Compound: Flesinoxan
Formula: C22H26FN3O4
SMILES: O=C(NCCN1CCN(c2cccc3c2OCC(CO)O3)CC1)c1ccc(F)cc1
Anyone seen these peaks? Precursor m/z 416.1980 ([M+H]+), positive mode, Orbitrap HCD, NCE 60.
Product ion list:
<pre>
	166.0665 | 100
	123.0240 | 91
	119.0855 | 8
	208.0973 | 7
	120.0888 | 5
	251.1398 | 4
</pre>
